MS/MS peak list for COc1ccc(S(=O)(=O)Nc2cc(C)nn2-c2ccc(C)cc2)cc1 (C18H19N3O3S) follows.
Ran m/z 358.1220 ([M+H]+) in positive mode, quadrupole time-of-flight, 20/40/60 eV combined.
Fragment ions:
77.0389  0.07; 79.0545  0.06; 106.0659  0.19; 144.0815  0.06; 145.0769  0.18; 155.0612  0.05; 159.0927  0.23; 169.0767  0.10; 170.0828  0.07; 186.1033  0.66; 187.1103  0.38; 358.1227  1.00
